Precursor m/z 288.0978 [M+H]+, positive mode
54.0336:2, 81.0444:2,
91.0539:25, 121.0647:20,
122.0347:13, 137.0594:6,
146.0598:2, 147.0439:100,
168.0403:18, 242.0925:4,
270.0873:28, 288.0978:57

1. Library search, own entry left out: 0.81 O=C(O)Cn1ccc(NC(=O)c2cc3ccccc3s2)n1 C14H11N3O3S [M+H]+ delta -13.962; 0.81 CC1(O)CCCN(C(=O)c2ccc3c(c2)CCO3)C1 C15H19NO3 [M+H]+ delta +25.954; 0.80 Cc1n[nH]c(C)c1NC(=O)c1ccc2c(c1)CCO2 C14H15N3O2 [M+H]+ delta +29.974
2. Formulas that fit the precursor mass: C14H13N3O4 (-0.3 ppm), C8H14N7O3P (+3.3 ppm), C7H10F5N7 (-4.4 ppm), C15H9N7 (-4.9 ppm); 17 CHNOPSFCl formulas within 5 ppm
3. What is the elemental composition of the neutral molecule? C14H13N3O4
4. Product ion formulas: 270.0873 C14H12N3O3+; 168.0403 C6H6N3O3+; 147.0439 C9H7O2+; 121.0647 C8H9O+; 91.0539 C7H7+
5. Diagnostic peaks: 91.0539 = benzyl/tropylium
6. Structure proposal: O=C(O)Cn1ccc(NC(=O)c2ccc3c(c2)CCO3)n1
7. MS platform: Orbitrap ID-X
8. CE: stepped or merged NCE 20/30/60
